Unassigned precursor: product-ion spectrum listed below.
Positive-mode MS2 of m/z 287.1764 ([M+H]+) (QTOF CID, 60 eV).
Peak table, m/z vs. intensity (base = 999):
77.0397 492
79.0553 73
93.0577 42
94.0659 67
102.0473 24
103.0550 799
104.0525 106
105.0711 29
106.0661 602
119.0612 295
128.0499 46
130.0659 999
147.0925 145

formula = C17H22N2O2
smiles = CC(C)C1OCCC1c1nc(CCc2ccccc2)no1
name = 3-(2-phenylethyl)-5-[2-(propan-2-yl)oxolan-3-yl]-1,2,4-oxadiazole
